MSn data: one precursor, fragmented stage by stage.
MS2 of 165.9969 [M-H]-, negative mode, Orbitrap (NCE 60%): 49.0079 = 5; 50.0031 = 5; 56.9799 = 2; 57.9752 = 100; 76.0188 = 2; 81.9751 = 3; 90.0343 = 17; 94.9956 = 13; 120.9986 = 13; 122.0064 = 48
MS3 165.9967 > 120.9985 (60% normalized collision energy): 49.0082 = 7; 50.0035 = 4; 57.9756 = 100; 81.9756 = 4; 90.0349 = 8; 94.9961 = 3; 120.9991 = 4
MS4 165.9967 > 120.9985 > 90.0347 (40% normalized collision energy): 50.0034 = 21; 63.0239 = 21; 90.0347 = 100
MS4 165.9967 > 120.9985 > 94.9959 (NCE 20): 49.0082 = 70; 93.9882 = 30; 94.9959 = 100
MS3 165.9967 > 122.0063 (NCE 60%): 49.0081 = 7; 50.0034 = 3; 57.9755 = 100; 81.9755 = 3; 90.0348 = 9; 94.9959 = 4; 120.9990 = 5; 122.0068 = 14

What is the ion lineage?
C7H4NO2S- -(CHO2)-> C6H3NS- -(CN)-> C5H3S-
C7H4NO2S- -(CO2)-> C6H4NS-
Neutral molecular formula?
C7H5NO2S
Putative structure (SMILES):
O=C(O)c1cc2ccsc2[nH]1
